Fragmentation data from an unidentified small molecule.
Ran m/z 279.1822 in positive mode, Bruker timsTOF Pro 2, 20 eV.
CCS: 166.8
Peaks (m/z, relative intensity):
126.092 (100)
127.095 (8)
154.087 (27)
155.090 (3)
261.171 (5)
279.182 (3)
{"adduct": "[M+H]+", "neutral_mass": "278.1743", "fragments": "261.171 C14H21N4O+; 154.087 C8H12NO2+; 126.092 C7H12NO+", "formula": "C14H22N4O2", "smiles": "CCc1[nH]nc(NC(=O)C(CC)N2CCCC2=O)c1C"}
